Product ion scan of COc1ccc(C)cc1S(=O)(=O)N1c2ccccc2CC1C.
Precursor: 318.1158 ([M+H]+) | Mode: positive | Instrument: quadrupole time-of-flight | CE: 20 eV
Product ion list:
#m/z, Relative intensity (%), Ion
318.1162, 18, C17H20NO3S+
196.0429, 12, C9H10NO2S+
148.0761, 10, 
133.0889, 100, C9H11N+
132.0810, 20, C9H10N+
118.0654, 13, C8H8N+
Ion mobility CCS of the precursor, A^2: 170.3
